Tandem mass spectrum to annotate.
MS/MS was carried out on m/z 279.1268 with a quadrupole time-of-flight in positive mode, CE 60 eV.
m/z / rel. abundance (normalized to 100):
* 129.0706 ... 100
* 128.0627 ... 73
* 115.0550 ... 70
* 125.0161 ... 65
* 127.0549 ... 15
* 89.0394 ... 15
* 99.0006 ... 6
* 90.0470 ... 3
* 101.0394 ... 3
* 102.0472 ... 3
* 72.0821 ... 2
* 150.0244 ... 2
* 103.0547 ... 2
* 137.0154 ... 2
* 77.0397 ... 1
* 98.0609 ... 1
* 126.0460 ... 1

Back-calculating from [M+H]+, 279.1268 - 1.0073 yields a neutral mass of 278.1195 Da.
Elemental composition C15H19ClN2O (+3.4 ppm, RDBE 7), picked from 22 formulas within 10 ppm.
Product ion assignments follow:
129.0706 C10H9+, loss of C5H11ClN2O
128.0627 C10H8+, loss of C5H12ClN2O
127.0549 C10H7+, loss of C5H13ClN2O
125.0161 C7H6Cl+, loss of C8H14N2O; chlorobenzyl
115.0550 C9H7+, loss of C6H13ClN2O
So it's C1(c2ccccc2Cl)CC(NC(=O)N2CCCC2)C1, which fits C15H19ClN2O.
